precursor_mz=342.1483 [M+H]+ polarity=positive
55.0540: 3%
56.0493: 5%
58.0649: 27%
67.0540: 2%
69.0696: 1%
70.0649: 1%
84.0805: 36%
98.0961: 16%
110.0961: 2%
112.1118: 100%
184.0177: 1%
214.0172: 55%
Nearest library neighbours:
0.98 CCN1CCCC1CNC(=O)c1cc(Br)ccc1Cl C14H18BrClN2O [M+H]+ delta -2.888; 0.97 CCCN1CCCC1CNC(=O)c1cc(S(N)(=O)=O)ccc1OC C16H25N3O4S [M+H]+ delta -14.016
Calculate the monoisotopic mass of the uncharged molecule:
341.1409
So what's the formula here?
C15H23N3O4S
Looking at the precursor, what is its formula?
C15H24N3O4S+
Superclass/class:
Benzenoids > Benzene and substituted derivatives > Benzenesulfonamides
Groups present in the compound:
amide; methoxy; tertiary amine; sulfonamide; benzene ring; pyrrolidine
What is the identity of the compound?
Levosulpiride
Can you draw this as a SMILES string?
CCN1CCCC1CNC(=O)c1cc(S(N)(=O)=O)ccc1OC
MS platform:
Orbitrap ID-X
Collision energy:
NCE 60
